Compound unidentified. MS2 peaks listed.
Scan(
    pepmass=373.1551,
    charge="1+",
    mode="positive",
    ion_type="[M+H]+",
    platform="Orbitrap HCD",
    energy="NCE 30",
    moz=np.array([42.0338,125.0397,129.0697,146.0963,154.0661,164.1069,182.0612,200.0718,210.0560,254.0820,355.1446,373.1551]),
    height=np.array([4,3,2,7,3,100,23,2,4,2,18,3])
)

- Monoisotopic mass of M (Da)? 372.1485
- Precursor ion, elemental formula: C20H22FN2O4+
- Chemical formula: C20H21FN2O4
- Rings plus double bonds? 11
- Which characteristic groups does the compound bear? amide; benzene ring; morpholine; aryl fluoride
- Proposed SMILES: O=C(COc1ccc(F)cc1)NCC(=O)N1CCOC(c2ccccc2)C1
